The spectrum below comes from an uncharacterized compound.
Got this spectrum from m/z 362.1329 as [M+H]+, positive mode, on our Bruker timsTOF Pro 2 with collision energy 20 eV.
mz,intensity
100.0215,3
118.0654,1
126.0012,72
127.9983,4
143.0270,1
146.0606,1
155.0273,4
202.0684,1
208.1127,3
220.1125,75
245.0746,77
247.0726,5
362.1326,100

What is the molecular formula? C21H19N3OS. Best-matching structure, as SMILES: Cc1ncsc1C(=O)NCC(c1ccccc1)c1c[nH]c2ccccc12.
